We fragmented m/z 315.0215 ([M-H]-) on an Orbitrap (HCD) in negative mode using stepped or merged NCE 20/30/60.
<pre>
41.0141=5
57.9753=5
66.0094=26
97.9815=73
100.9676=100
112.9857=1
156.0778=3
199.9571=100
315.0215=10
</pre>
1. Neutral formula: C8H11F3N4O2S2
2. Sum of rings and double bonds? 4
3. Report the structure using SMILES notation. CC(CO)CNC(=O)Nc1nnc(SC(F)(F)F)s1
